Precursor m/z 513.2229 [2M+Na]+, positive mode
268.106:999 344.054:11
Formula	C13H15N3O2
Instrument	Bruker timsTOF Pro 2
Collision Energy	20 eV
Ccs	212.0
